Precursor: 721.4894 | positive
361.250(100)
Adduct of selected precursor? [2M+H]+
Formula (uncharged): C21H32N2O3
Rings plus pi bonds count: 7
Instrument: Bruker timsTOF Pro 2
Collision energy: 20 eV
CCS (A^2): 273.4
